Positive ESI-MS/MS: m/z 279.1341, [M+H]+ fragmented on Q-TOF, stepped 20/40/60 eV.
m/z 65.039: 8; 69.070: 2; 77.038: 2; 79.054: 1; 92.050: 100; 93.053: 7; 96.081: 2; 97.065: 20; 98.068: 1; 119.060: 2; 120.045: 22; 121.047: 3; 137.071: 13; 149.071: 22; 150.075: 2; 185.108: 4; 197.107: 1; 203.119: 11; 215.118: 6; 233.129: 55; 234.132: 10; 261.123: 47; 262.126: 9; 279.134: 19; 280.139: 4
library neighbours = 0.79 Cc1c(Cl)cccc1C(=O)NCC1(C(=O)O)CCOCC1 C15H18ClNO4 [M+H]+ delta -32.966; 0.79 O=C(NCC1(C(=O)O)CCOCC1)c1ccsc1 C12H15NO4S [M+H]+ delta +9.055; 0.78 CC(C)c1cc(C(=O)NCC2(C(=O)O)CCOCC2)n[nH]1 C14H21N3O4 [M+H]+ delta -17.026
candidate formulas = C14H18N2O4 (+0.6 ppm), C15H14N6 (-4.2 ppm), C12H23FN2S2 (-6.6 ppm), C14H18F4O (-9.2 ppm); 19 CHNOPSFCl formulas within 10 ppm
formula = C14H18N2O4
fragments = 261.123 C14H17N2O3+, 233.129 C13H17N2O2+, 149.071 C8H9N2O+, 120.045 C7H6NO+, 92.050 C6H6N+
groups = carboxylic acid, amide, pyridine
name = 4-{[(6-methylpyridin-2-yl)formamido]methyl}oxane-4-carboxylic acid
smiles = Cc1cccc(C(=O)NCC2(C(=O)O)CCOCC2)n1
